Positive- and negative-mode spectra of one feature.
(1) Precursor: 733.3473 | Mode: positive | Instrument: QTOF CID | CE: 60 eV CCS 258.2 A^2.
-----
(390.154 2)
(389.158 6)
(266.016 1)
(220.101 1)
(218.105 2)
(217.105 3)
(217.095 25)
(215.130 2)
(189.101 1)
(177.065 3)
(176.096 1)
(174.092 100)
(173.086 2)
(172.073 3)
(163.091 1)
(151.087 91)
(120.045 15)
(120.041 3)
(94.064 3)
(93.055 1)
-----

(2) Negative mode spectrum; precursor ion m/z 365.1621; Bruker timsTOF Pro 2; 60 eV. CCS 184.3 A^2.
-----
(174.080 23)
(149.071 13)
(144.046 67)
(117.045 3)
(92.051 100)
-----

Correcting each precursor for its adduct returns 366.1700 from 733.3473 as [2M+H]+, 366.1694 from 365.1621 as [M-H]-.
Formula:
C20H22N4O3
Main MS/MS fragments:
from the [2M+H]+ precursor, 174.092 C11H12NO+, 151.087 C8H11N2O+, 120.045 C7H6NO+
Structure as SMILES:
c12cc(OC)ccc1[nH]cc2CCNC(=O)Nc1ccc(C(=O)NC)cc1
